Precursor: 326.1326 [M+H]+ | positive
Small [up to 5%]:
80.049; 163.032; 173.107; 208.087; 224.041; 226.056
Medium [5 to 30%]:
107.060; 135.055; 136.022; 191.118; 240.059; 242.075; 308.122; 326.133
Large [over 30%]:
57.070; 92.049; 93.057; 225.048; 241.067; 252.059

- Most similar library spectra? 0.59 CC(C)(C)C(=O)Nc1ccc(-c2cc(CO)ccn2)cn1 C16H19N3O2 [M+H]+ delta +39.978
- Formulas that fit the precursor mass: C14H22ClF2NO3 (-0.9 ppm), C12H18F3N3O4 (+1.2 ppm), C18H19N3OS (+1.4 ppm); 22 CHNOPSFCl formulas within 5 ppm
- Chemical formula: C18H19N3OS
- Identify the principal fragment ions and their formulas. 252.059 C14H10N3S+; 225.048 C13H9N2S+; 93.057 C6H7N+; 92.049 C6H6N+; 57.070 C4H9+
- Marker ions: 57.070 = butyl cation
- Report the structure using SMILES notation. c1cccc2sc(N(Cc3ccccn3)C(=O)C(C)(C)C)nc12
- MS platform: Orbitrap ID-X
- CE: NCE 45%
